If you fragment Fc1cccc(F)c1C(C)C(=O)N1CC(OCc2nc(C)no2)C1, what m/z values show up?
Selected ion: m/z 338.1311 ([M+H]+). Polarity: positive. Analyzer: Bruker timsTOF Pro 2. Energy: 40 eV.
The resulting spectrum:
141.0513 100 <C8H7F2+>
121.0451 17 <C8H6F+>
101.0388 10 <C8H5+>
97.0401 9 <C4H5N2O+>
95.0607 5 <C5H7N2+>
